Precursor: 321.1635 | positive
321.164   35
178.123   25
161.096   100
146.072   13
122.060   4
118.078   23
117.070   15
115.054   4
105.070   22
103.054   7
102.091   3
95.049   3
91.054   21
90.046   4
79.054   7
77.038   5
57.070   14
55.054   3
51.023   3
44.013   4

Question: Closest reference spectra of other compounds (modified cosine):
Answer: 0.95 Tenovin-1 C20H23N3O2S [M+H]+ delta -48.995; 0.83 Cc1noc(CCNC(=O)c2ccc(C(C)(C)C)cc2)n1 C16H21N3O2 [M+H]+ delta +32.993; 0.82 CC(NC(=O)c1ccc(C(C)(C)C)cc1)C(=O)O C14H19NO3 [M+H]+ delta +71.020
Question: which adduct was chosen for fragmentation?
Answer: [M+H]+
Question: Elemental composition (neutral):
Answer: C17H24N2O2S
Question: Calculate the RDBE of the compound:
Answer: 7
Question: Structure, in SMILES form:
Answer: c1cc(C(C)(C)C)ccc1C(=O)NC(=S)NCC1CCCO1
Question: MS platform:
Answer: Orbitrap ID-X, MSn scans merged into one pseudo-MS2
Question: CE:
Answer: merged NCE 20/30/40/60
